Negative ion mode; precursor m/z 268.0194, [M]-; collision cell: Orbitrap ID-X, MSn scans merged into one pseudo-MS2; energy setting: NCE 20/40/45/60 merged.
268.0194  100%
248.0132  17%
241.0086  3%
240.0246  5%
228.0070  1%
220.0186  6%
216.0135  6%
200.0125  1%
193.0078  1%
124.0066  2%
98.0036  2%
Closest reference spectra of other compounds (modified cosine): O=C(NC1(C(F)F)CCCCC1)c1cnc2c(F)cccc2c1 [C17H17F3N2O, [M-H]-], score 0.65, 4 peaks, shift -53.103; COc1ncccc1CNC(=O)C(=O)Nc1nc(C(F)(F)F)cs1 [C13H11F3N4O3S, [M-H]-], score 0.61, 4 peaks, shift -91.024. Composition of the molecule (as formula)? C13H2F2N4O. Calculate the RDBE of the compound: 14. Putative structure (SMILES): N#Cc1nc2c(nc1C#N)-c1cc(F)c(F)cc1C2=O. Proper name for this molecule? NQO1 substrate.
